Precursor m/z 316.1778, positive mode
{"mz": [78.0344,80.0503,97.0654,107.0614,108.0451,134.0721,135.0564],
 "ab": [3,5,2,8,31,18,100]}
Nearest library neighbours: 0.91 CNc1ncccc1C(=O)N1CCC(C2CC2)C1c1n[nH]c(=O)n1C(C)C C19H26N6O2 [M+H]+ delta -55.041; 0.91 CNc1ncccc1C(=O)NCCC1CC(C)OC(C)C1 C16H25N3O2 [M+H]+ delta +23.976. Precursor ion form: [M+H]+. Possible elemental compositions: C10H27Cl2N7 (+0.1 ppm), C14H26N3O3P (-2.1 ppm), C15H26ClN3O2 (-2.6 ppm), C16H21N5O2 (+3.2 ppm), C13H22F5N3 (-9.1 ppm); 23 CHNOPSFCl formulas within 10 ppm. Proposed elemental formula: C16H21N5O2. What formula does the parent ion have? C16H22N5O2+. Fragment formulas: 135.0564 C7H7N2O+, 134.0721 C7H8N3+, 108.0451 C6H6NO+, 107.0614 C6H7N2+, 80.0503 C5H6N+, 78.0344 C5H4N+. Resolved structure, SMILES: CNc1ncccc1C(=O)NC1CC(Cn2ccnc2)CC1O. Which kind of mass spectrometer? Bruker timsTOF Pro 2. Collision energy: 40 eV. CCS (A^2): 173.1.
